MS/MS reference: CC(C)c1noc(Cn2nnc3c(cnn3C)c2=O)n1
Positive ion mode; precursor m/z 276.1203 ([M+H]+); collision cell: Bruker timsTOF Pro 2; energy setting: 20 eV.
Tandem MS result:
[69.0089:3] C2HN2O+;[81.0454:2] C4H5N2+;[108.0561:2];[109.0400:100] C5H5N2O+;[124.0510:16];[126.0789:5];[136.0509:83];[137.0494:10];[149.0460:2] C6H5N4O+;[161.0462:2];[164.0553:21] C6H6N5O+;[178.0727:11];[192.0519:4];[276.1206:13] C11H14N7O2+
Collision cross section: 160.9
